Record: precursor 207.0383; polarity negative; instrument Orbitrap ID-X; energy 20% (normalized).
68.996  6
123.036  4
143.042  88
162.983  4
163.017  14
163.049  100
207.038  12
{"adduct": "[M-H]-", "neutral_mass": "208.0460", "formula": "C7H7F3N2O2", "smiles": "Cc1cc(C(F)(F)F)nn1CC(=O)O"}
